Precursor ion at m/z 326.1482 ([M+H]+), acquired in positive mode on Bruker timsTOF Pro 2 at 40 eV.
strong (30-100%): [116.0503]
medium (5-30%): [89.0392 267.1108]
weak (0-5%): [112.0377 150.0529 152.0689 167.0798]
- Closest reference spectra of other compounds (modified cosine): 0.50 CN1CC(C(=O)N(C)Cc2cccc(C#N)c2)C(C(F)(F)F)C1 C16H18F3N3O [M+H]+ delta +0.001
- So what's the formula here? C16H18F3N3O
- Ring/double-bond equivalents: 8
- Putative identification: N-{1-[(3-cyanophenyl)methyl]-6-(trifluoromethyl)piperidin-3-yl}acetamide
- Structure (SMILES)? CC(=O)NC1CCC(C(F)(F)F)N(Cc2cccc(C#N)c2)C1
